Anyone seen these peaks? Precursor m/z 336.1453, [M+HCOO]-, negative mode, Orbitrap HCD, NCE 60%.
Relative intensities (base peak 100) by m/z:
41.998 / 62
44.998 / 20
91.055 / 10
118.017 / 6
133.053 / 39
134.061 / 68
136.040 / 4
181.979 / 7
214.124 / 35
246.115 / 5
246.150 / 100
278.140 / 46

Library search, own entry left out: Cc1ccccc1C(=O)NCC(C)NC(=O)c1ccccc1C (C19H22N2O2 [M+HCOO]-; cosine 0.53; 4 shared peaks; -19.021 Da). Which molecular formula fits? C16H21NO4. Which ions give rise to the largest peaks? 278.140 C15H20NO4-; 246.150 C15H20NO2-; 214.124 C14H16NO-; 134.061 C8H8NO-; 133.053 C8H7NO-; 91.055 C7H7-; 44.998 CHO2-; 41.998 CNO-. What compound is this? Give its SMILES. COC1CCCCC1NC(=O)c1cccc(CC(=O)O)c1.
